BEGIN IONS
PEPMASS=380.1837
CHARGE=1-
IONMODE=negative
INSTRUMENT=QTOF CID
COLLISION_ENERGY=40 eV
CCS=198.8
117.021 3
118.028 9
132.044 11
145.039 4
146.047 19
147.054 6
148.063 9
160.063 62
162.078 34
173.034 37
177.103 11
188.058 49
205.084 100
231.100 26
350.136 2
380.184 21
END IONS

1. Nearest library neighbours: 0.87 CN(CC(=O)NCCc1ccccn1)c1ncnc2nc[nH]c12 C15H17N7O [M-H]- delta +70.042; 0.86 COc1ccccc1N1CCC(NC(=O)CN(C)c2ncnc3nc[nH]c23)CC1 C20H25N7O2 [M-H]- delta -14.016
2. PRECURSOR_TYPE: [M-H]-
3. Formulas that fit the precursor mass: C19H23N7O2 (-0.9 ppm), C19H25F6N (+4.9 ppm), C18H30ClF2NO3 (+7.2 ppm), C23H27NO4 (-8.0 ppm); 57 CHNOPSFCl formulas within 10 ppm
4. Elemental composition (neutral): C19H23N7O2
5. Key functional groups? amide; methoxy; aniline nitrogen; benzene ring; pyrrolidine; imidazole; pyrimidine
6. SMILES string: COc1ccccc1N1CCC(NC(=O)CN(C)c2ncnc3nc[nH]c23)C1
7. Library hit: N-[1-(2-methoxyphenyl)pyrrolidin-3-yl]-2-[methyl(7H-purin-6-yl)amino]acetamide
